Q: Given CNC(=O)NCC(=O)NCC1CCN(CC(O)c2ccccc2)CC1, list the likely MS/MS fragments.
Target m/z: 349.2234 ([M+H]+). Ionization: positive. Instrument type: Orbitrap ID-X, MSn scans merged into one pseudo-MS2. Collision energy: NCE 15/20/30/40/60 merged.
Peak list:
349.223:100[C18H29N4O3+] 274.192:36[C16H24N3O+] 105.070:28[C8H9+] 200.143:25[C14H18N+] 331.213:24[C18H27N4O2+] 98.096:21[C6H12N+] 81.070:11[C6H9+] 171.104:9[C12H13N+]
